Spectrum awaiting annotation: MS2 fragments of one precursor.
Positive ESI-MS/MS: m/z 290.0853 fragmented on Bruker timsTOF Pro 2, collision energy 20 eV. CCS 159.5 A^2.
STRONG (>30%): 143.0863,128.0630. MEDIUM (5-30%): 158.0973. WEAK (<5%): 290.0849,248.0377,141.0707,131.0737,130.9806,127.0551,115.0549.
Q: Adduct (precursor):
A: [M+H]+
Q: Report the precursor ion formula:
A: C15H16NO3S+
Q: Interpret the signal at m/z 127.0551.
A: C10H7+
Q: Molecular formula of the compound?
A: C15H15NO3S
Q: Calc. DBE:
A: 9
Q: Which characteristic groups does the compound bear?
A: sulfonamide, benzene ring, furan
Q: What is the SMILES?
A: O=S(=O)(c1ccco1)N1Cc2ccccc2C2(CC2)C1
